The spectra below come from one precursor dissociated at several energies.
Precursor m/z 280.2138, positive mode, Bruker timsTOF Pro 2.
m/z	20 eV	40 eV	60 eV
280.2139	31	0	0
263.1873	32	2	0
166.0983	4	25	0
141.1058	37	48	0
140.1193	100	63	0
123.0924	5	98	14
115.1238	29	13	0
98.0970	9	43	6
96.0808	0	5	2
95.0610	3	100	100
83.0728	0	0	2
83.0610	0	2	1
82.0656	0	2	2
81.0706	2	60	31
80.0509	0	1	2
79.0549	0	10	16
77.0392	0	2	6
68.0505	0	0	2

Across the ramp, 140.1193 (C7H14N3+) is the base peak at the low end and 95.0610 (C5H7N2+) at the high end.
- What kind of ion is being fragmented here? [M+H]+
- For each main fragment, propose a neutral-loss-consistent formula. 263.1873 C14H23N4O+; 166.0983 C8H12N3O+; 140.1193 C7H14N3+; 123.0924 C7H11N2+; 115.1238 C6H15N2+; 98.0970 C6H12N+; 95.0610 C5H7N2+; 81.0706 C6H9+
- Provide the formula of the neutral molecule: C14H25N5O
- What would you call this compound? 1-[2-(aminomethyl)cyclopentyl]-3-[3-(5-methyl-1H-pyrazol-4-yl)propyl]urea
- Structure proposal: n1cc(CCCNC(=O)NC2CCCC2CN)c(C)[nH]1
